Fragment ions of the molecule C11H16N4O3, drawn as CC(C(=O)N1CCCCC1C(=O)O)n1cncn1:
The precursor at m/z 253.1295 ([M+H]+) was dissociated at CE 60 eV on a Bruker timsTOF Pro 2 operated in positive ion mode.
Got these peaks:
Abundant (>30%): 84.081 [C5H10N+] | Less abundant (5-30%): 70.041 [C2H4N3+] 82.066 [C5H8N+] 96.081 [C6H10N+] 110.097 [C7H12N+] | Low abundance (<5%): 84.045 [C4H6NO+] 112.076 [C6H10NO+] 156.103 [C8H14NO2+]
